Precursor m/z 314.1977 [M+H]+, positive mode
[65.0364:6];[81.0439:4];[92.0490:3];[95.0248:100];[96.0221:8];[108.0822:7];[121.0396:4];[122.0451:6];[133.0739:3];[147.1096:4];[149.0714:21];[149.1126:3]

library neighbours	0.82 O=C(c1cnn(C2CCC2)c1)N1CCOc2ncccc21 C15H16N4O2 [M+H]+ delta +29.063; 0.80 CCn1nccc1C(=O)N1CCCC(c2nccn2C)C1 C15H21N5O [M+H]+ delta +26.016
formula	C17H23N5O
smiles	Cc1nn(C)cc1C1CCCN1C(=O)c1cnn(C2CCC2)c1
instrument	Bruker timsTOF Pro 2
collision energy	60 eV
ccs	186.1
